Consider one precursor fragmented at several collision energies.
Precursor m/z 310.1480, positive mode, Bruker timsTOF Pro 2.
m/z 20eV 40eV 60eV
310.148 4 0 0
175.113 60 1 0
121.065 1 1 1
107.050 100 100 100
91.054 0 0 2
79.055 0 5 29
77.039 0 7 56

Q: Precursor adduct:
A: [M+H]+
Q: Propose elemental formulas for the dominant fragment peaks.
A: 175.113 C12H15O+; 107.050 C7H7O+; 79.055 C6H7+; 77.039 C6H5+
Q: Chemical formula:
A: C16H23NO3S
Q: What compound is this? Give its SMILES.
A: O=S1(=O)CCN(Cc2ccccc2OC2CCCC2)CC1
Q: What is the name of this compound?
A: 4-{[2-(cyclopentyloxy)phenyl]methyl}-1lambda6-thiomorpholine-1,1-dione
